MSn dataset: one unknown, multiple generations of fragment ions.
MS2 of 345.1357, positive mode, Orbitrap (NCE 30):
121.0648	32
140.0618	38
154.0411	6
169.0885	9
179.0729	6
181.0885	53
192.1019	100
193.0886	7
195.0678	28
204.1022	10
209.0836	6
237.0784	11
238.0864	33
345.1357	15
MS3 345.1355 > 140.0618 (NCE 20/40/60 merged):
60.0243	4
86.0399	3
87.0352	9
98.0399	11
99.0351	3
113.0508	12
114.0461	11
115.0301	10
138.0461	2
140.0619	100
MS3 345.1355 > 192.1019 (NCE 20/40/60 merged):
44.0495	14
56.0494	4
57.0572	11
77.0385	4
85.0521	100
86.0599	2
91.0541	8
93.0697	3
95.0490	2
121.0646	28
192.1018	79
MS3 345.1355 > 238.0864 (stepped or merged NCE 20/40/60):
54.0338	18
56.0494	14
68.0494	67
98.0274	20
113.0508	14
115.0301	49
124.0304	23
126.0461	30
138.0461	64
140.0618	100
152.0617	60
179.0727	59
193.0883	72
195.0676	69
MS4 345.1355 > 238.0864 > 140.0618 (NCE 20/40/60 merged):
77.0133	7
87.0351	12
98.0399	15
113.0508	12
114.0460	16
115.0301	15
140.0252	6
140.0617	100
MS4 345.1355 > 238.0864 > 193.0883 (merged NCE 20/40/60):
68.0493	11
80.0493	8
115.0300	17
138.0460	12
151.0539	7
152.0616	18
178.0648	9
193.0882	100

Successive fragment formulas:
C17H18FN4O3+ -(C11H11NO3)-> C6H7FN3+
C17H18FN4O3+ -(C6H4FN3O)-> C11H14NO2+
1. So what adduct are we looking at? [M+H]+
2. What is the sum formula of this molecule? C17H17FN4O3
3. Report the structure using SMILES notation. Cc1ccccc1OCC(=O)N1CCN(c2ncc(F)cn2)C(=O)C1
